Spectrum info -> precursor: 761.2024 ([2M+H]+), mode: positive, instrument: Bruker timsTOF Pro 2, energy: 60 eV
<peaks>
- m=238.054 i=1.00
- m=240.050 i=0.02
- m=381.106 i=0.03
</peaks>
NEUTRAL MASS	380.0977
FORMULA	C16H20N4O3S2
RDBE	9
